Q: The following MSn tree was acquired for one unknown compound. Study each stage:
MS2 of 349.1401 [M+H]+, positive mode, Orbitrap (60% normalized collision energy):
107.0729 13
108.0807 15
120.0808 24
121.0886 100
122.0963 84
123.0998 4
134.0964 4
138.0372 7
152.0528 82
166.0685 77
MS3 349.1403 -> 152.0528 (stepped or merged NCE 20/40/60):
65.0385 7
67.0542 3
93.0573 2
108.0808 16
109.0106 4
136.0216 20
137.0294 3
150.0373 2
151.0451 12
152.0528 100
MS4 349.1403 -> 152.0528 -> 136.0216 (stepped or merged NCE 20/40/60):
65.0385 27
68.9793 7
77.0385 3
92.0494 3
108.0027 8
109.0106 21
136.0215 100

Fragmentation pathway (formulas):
C18H25N2OS2+ -(C10H15NOS)-> C8H10NS+ -(CH4)-> C7H6NS+
FORMULA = C18H24N2OS2
SMILES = c1cc(SCOCSc2ccc(N(C)C)cc2)ccc1N(C)C
